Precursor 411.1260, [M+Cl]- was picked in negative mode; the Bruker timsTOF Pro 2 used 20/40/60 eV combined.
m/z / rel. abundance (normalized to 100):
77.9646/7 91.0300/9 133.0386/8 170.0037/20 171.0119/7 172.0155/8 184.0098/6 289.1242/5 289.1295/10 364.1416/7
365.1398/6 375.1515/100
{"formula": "C18H24N4O3S", "smiles": "NS(=O)(=O)c1ccc(NCc2ccccc2CN2CCC(O)CC2)nc1"}
